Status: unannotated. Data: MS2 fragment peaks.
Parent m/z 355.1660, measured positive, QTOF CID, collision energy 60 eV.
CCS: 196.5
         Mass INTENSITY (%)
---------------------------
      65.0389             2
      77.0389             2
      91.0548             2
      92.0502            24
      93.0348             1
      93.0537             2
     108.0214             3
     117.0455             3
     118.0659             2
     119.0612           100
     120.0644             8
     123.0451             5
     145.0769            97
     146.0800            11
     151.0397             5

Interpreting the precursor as [M+H]+ gives M = 355.1660 - 1.0073, i.e. 354.1587 Da.
Even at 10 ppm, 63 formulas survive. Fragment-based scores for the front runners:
C13H22N8O2S +0.2 ppm, 95%
C17H23FN2O5 -1.1 ppm, 92%
C20H22N2O4 +2.2 ppm, 92%
C15H23ClN6O2 +4.6 ppm, 93%
C14H23N6O3P +5.1 ppm, 93%
Equal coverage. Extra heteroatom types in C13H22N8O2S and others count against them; C20H22N2O4 stands (+2.2 ppm, RDBE 11).
Main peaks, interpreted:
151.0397 C8H7O3+, loss of C12H16N2O
145.0769 C9H9N2+, loss of C11H14O4
123.0451 C7H7O2+, loss of C13H16N2O2
119.0612 C7H7N2+, loss of C13H16O4
117.0455 C7H5N2+, loss of C13H18O4
Structural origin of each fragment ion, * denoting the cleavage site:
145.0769 *Cc1cn2cc(C)ccc2n1
123.0451 *Oc1ccc(*)cc1OC
119.0612 *c1ccc2nc(*)cn2c1
117.0455 *c1ccc2nc(*)cn2c1
Structure: COc1cc(C(=O)OCc2cn3cc(C)ccc3n2)ccc1OC(C)C (C20H22N2O4).
